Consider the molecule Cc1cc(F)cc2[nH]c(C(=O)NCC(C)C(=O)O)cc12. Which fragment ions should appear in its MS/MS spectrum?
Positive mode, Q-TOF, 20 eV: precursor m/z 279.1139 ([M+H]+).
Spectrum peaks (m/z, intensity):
#1 m/z=176.051, I=100 = C10H7FNO+
#2 m/z=261.104, I=16 = C14H14FN2O2+
#3 m/z=86.060, I=10 = C4H8NO+
#4 m/z=162.072, I=7
#5 m/z=205.078, I=3 = C11H10FN2O+
#6 m/z=112.113, I=3
CCS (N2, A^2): 164.4
